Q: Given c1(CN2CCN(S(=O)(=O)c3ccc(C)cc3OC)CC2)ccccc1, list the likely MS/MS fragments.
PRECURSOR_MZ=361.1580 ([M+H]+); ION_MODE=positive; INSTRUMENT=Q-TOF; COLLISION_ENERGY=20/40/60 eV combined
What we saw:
65.038 3
83.060 8
84.068 4
91.054 100
104.062 3
120.081 4
121.065 6
134.097 31
149.038 3
175.123 6
176.131 4
361.158 94
Ion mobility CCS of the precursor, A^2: 183.8
